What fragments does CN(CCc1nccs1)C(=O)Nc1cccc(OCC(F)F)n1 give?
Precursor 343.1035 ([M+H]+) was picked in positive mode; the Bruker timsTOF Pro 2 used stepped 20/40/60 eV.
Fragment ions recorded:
[
  201.048(100) (C8H7F2N2O2+)
  143.064(49) (C6H11N2S+)
  100.022(43) (C4H6NS+)
  119.024(23) (C6H3N2O+)
  91.029(13) (C5H3N2+)
  196.076(13)
  181.041(10) (C8H6FN2O2+)
  158.042(9) (C7H6F2NO+)
  137.035(8) (C6H5N2O2+)
  94.029(7) (C5H4NO+)
  136.027(5) (C6H4N2O2+)
  108.032(5) (C5H4N2O+)
]
CCS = 175.0
